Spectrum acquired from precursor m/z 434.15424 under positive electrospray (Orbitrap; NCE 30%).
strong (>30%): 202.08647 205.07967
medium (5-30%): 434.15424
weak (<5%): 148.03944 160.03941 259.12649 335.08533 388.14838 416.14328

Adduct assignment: [M+H]+
Any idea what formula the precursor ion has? C24H24N3O3S+
For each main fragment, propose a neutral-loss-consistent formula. 388.14838 C23H22N3OS+, 205.07967 C11H13N2S+, 202.08647 C12H12NO2+, 160.03941 C9H6NO2+, 148.03944 C8H6NO2+
Which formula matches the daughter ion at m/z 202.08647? C12H12NO2+
Molecular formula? C24H23N3O3S
Groups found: amide; imide; benzene ring; thiazole
Any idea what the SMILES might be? Cc1ccc(-c2nc(NC(=O)C(C(C)C)N3C(=O)c4ccccc4C3=O)sc2C)cc1
